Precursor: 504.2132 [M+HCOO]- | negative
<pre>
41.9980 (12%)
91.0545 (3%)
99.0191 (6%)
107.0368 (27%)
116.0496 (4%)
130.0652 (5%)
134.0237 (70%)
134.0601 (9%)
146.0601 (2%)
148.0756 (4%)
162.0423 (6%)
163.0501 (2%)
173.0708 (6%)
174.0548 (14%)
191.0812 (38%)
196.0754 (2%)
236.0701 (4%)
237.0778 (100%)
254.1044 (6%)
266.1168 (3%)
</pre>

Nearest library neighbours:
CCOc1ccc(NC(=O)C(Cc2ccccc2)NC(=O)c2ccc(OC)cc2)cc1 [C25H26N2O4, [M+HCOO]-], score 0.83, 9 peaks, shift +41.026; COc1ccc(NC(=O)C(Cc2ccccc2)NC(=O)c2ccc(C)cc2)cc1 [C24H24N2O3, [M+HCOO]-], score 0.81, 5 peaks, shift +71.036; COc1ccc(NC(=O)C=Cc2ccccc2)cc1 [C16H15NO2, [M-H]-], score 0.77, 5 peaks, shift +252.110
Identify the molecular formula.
C27H29N3O4
Major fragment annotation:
191.0812 C10H11N2O2-; 174.0548 C10H8NO2-; 134.0237 C7H4NO2-; 107.0368 C6H5NO-; 41.9980 CNO-
Number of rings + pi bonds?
15
Top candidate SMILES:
CCOc1ccc(NC(=O)C(Cc2ccccc2)NC(=O)CNC(=O)c2ccc(C)cc2)cc1
Instrument:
Orbitrap ID-X
CE:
NCE 60
